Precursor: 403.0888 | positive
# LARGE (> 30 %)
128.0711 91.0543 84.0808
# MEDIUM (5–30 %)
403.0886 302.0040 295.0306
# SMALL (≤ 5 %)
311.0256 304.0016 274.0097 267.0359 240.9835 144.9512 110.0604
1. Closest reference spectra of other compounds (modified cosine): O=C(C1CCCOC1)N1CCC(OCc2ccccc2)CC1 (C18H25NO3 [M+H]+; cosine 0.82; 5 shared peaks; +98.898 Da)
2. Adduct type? [M+H]+
3. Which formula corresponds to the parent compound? C20H19ClN2O3S
4. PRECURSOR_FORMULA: C20H20ClN2O3S+
5. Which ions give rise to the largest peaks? 295.0306 C13H12ClN2O2S+, 128.0711 C6H10NO2+, 91.0543 C7H7+, 84.0808 C5H10N+
6. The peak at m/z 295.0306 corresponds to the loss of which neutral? C7H8O
7. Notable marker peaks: 91.0543 = benzyl/tropylium; 84.0808 = tetrahydropyridinium (piperidine type)
8. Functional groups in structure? amide, benzene ring, piperidine, thiophene, aryl chloride
9. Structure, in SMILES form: C1(OCc2ccccc2)CCN(C(=O)c2cc(-c3ccc(Cl)s3)on2)CC1
10. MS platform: Bruker timsTOF Pro 2
11. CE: 20 eV
12. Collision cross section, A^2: 198.8
